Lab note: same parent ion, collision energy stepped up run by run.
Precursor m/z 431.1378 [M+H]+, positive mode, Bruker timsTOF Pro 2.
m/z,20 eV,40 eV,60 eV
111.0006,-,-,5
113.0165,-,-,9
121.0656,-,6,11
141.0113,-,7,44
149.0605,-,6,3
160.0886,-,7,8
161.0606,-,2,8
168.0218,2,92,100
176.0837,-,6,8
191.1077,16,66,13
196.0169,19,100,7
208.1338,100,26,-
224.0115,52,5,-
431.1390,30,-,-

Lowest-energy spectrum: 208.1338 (C12H18NO2+) on top. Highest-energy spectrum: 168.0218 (C8H7ClNO+) on top.
formula	C22H23ClN2O5
smiles	COc1ccc(OC)c(C2CCCN2C(=O)CN2C(=O)COc3ccc(Cl)cc32)c1
name	6-chloro-4-{2-[2-(2,5-dimethoxyphenyl)pyrrolidin-1-yl]-2-oxoethyl}-3,4-dihydro-2H-1,4-benzoxazin-3-one
